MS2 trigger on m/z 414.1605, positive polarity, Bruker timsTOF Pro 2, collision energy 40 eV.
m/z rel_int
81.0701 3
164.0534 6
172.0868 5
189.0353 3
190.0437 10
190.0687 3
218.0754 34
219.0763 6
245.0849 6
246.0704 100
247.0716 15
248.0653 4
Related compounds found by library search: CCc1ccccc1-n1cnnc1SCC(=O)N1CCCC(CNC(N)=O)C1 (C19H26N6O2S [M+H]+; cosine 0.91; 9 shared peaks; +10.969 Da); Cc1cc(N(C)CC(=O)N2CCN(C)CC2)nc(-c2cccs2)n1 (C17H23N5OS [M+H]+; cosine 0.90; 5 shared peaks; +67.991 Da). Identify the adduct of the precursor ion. [M+H-NH3]+. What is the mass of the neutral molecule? 430.1787. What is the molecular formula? C20H26N6O3S. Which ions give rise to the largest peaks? 246.0704 C12H12N3OS+; 245.0849 C12H13N4S+; 218.0754 C11H12N3S+; 190.0437 C9H8N3S+; 172.0868 C10H10N3+. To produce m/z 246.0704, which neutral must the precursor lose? C8H12N2O2. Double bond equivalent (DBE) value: 11. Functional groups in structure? amide; imide; urea; thioether; benzene ring. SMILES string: CCc1ccccc1-n1cnnc1SCC(=O)NC1CCC(C(=O)NC(N)=O)CC1. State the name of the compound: N-{4-[(carbamoylamino)carbonyl]cyclohexyl}-2-{[4-(2-ethylphenyl)-4H-1,2,4-triazol-3-yl]sulfanyl}acetamide.
